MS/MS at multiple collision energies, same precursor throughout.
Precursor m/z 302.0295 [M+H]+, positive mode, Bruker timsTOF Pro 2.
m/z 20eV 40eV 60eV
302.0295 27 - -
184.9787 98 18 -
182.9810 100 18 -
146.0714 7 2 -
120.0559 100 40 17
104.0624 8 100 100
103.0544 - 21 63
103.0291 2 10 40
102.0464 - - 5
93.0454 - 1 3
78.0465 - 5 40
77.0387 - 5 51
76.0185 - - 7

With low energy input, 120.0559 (C6H6N3+) is the prominent product ion; with high energy input, 104.0624 (C8H8+) is.
1. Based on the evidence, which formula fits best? C14H12BrN3
2. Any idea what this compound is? 6-{[1-(2-bromophenyl)ethyl]amino}pyridine-3-carbonitrile
3. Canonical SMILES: CC(Nc1ccc(C#N)cn1)c1ccccc1Br
